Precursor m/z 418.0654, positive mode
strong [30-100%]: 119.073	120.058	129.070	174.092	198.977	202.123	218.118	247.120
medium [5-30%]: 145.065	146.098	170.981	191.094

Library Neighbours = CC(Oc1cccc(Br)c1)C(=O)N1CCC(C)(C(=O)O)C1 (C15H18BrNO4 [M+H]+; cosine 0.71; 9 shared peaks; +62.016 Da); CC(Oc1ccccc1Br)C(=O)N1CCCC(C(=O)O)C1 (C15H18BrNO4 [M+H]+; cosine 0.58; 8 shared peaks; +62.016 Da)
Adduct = [M+H]+
Formula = C20H20BrNO4
Precursor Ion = C20H21BrNO4+
Fragments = 247.120 C14H17NO3+; 218.118 C13H16NO2+; 202.123 C13H16NO+; 198.977 C8H8BrO+; 174.092 C11H12NO+; 129.070 C10H9+; 120.058 C8H8O+; 119.073 C8H9N+
Groups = carboxylic acid; amide; benzene ring; pyrrolidine; aryl bromide
Smiles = CC(Oc1ccc(Br)cc1)C(=O)N1CC(C(=O)O)C(c2ccccc2)C1
Instrument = Bruker timsTOF Pro 2
Collision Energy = 40 eV
Ccs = 192.2
